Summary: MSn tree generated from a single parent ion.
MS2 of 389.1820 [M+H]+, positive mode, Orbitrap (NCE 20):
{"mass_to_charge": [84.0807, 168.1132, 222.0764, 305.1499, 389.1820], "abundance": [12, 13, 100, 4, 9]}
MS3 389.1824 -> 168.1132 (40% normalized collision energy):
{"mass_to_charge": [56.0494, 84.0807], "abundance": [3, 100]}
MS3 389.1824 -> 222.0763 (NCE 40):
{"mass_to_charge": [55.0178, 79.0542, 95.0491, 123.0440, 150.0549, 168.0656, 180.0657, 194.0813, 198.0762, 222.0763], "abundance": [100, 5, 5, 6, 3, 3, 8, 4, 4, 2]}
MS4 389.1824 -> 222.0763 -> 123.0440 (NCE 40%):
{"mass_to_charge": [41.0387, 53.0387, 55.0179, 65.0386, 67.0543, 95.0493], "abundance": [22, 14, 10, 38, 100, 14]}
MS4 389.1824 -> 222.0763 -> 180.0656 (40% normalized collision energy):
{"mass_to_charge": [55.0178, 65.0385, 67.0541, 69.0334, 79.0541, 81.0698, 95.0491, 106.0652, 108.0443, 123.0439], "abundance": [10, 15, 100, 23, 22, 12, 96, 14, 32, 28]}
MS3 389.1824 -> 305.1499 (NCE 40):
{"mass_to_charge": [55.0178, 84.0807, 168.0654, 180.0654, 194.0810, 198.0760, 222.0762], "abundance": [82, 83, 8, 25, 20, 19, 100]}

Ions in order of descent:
C19H25N4O5+ -(C11H11NO4)-> C8H14N3O+
C19H25N4O5+ -(C8H13N3O)-> C11H12NO4+ -(C4H5NO2)-> C7H7O2+
C19H25N4O5+ -(C8H13N3O)-> C11H12NO4+ -(C2H2O)-> C9H10NO3+
C19H25N4O5+ -(C3H4N2O)-> C16H21N2O4+
{"formula": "C19H24N4O5", "smiles": "Cc1noc(C2CCCCN2C(=O)CCN2C(=O)C3C4CCC(O4)C3C2=O)n1"}
